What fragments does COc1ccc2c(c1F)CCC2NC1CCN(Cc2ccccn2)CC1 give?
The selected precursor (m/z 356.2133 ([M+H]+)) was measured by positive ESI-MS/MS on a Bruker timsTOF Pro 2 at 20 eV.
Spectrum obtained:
m/z 165.072 (1.00) [C10H10FO+] 175.124 (0.06) 192.151 (0.34) 356.214 (0.02) [C21H27FN3O+].
